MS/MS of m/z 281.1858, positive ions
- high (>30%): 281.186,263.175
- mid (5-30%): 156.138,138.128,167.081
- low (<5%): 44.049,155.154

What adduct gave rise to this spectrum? [M+H]+. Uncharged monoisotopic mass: 280.1787. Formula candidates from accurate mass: C15H24N2O3 (-0.6 ppm), C10H25ClN6O (+2.4 ppm), C8H24N8OS (-3.1 ppm); 7 CHNOPSFCl formulas within 5 ppm. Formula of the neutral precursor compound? C15H24N2O3. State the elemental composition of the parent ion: C15H25N2O3+. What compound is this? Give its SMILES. CC(C)(O)C1CCN(Cc2noc3c2COCC3)CC1. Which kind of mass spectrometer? Orbitrap ID-X. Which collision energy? 20% (normalized).
